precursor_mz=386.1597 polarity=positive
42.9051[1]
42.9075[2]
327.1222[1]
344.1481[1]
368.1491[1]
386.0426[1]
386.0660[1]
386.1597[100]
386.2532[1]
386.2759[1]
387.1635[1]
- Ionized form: [M+H]+
- Which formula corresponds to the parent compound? C21H23NO6
- Metabolite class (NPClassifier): Alkaloids / Tyrosine alkaloids
- Groups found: amide; phenol; methoxy; benzene ring
- Report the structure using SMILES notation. COc1c(O)cc2c(c1OC)-c1ccc(OC)c(=O)cc1C(NC(C)=O)CC2
- What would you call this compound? 3-Desmethylcolchicine
- Genus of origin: Colchicum
- Which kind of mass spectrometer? Orbitrap ID-X
- Energy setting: NCE 15
